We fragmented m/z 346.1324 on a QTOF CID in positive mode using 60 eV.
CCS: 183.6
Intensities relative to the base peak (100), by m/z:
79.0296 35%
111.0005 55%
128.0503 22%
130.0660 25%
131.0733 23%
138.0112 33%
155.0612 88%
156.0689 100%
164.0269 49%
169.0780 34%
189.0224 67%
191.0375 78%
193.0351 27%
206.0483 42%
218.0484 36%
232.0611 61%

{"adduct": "[M+H]+", "formula": "C18H20ClN3O2", "smiles": "Clc1ccccc1-c1ccc(N2CCOC3(CCOCC3)C2)nn1"}
